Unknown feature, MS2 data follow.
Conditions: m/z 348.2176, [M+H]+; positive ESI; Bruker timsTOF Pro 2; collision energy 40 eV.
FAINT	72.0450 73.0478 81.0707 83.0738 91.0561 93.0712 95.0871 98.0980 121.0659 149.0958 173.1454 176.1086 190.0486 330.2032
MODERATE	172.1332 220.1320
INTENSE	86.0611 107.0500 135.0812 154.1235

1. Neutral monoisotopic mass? 347.2097
2. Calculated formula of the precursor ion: C20H30NO4+
3. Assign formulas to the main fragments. 172.1332 C9H18NO2+, 154.1235 C9H16NO+, 135.0812 C9H11O+, 107.0500 C7H7O+, 86.0611 C4H8NO+
4. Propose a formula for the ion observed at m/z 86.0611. C4H8NO+
5. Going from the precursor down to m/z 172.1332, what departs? C11H12O2
6. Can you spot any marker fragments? 107.0500 = hydroxybenzyl, 91.0561 = benzyl/tropylium
7. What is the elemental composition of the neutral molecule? C20H29NO4
8. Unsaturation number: 7
9. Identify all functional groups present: amide, alcohol, benzene ring, morpholine
10. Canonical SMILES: CCOc1ccc(CCC(=O)N2CCOCC2C2CCCC2O)cc1
